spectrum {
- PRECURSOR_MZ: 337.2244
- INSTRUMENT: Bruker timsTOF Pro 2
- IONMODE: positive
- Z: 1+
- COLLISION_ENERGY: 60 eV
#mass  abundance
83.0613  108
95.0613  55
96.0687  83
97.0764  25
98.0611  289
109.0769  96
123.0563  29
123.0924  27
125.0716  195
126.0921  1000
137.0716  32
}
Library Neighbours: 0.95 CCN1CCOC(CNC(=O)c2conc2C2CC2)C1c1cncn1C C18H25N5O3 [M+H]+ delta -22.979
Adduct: [M+H]+
Formula: C17H28N4O3
Fragments: 126.0921 C7H12NO+; 125.0716 C6H9N2O+; 109.0769 C6H9N2+; 98.0611 C5H8NO+; 83.0613 C4H7N2+
Smiles: CCN1CCOC(CNC(=O)COCC2CC2)C1c1cncn1C
